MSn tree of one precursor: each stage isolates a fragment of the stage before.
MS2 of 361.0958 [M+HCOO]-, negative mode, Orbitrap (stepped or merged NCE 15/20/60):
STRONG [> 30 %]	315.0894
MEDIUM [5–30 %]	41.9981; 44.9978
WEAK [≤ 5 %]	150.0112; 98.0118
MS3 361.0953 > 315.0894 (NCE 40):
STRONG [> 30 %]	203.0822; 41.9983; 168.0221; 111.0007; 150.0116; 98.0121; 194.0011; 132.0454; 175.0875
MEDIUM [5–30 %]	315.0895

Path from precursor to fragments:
C18H18ClN2O4- -(CH2O2)-> C17H16ClN2O2-
formula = C17H17ClN2O2
smiles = CC(NC(=O)CNC(=O)c1cccc(Cl)c1)c1ccccc1
